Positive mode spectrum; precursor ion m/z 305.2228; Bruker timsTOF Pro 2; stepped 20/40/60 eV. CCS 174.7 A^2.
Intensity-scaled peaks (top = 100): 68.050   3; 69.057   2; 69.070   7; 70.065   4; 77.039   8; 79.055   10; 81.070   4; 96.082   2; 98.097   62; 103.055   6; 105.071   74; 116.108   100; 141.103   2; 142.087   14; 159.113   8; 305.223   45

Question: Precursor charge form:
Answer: [M+H]+
Question: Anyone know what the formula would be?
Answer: C18H28N2O2
Question: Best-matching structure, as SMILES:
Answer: CCC(Cc1ccc(C)cc1)NC(=O)N1CCC(C(C)O)C1
Question: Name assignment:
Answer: 3-(1-hydroxyethyl)-N-[1-(4-methylphenyl)butan-2-yl]pyrrolidine-1-carboxamide
